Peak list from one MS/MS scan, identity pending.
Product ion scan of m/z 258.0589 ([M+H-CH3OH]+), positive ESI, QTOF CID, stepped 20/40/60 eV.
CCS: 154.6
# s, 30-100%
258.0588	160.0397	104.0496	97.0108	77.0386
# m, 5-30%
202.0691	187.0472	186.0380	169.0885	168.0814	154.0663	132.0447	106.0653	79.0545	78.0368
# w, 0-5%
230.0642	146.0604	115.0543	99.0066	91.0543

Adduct [M+H-CH3OH]+ -> M = 258.0589 + 31.0189 = 289.0778 Da
How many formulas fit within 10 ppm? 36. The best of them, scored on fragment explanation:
C7H17ClFN5O2S +1.0 ppm, 79%
C12H16FNO4S -2.0 ppm, 94%
C15H15NO3S +2.0 ppm, 95%
C10H16ClN5OS +4.9 ppm, 79%
C8H12FN7O2S +7.3 ppm, 87%
best_formula=C15H15NO3S ppm_error=+2.0 rdbe=9
Reading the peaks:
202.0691 C12H12NS+, loss of C2O2
160.0397 C9H6NO2+, loss of C5H6S
104.0496 C7H6N+, loss of C7H6O2S
97.0108 C5H5S+, loss of C9H7NO2
77.0386 C6H5+, loss of C8H7NO2S; phenyl
Fragment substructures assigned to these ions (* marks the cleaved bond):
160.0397 *C(=O)Nc1cc(C(*)=O)ccc1C
104.0496 *Nc1cc(*)ccc1C
97.0108 *Cc1ccsc1
Note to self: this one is c1(C(=O)OC)ccc(C)c(NC(=O)Cc2ccsc2)c1, C15H15NO3S.
